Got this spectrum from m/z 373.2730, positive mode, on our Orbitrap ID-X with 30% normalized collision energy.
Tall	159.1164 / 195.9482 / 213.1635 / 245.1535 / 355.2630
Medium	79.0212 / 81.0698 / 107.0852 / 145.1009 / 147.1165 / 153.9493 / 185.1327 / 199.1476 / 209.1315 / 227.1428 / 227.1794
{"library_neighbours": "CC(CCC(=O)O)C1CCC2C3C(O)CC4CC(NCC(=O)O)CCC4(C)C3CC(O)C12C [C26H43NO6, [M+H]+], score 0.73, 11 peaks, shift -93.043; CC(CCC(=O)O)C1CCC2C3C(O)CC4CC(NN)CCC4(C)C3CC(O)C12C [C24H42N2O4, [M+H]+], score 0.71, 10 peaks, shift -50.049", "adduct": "[M+H-2H2O]+", "neutral_mass": "408.2876", "formula": "C24H40O5", "precursor_ion": "C24H37O3+", "fragments": "355.2630 C24H35O2+, 245.1535 C16H21O2+, 213.1635 C16H21+", "class": "Lipids and lipid-like molecules > Steroids and steroid derivatives > Bile acids, alcohols and derivatives", "np_class": "Terpenoids; Steroids", "smiles": "CC(CCC(=O)O)C1CCC2C3C(O)CC4CC(O)CCC4(C)C3CC(O)C12C", "name": "cholic acid", "reported_from": "Homo sapiens, Caenorhabditis elegans"}
